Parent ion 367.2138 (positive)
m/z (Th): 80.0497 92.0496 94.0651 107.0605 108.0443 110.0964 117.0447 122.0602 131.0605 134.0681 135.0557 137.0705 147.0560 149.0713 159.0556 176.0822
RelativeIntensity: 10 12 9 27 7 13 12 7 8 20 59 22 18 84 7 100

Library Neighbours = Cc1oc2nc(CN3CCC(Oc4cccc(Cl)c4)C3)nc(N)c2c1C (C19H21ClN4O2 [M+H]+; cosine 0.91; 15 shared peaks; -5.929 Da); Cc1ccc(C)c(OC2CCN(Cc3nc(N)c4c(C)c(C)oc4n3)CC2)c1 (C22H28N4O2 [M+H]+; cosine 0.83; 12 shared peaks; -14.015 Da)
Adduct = [M+H]+
Candidate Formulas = C20H31ClN2O2 (-2.4 ppm), C21H26N4O2 (+2.6 ppm), C14H23FN10O (+6.8 ppm); 41 CHNOPSFCl formulas within 10 ppm
Formula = C21H26N4O2
Fragments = 176.0822 C9H10N3O+, 149.0713 C8H9N2O+, 147.0560 C8H7N2O+, 110.0964 C7H12N+, 92.0496 C6H6N+
Groups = tertiary amine, benzene ring, piperidine, furan, pyrimidine
Smiles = C1(COc2ccccc2)CCN(Cc2nc(N)c3c(C)c(C)oc3n2)CC1
Name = 5,6-dimethyl-2-{[4-(phenoxymethyl)piperidin-1-yl]methyl}furo[2,3-d]pyrimidin-4-amine
Instrument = Bruker timsTOF Pro 2
Collision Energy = 60 eV
Ccs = 197.1
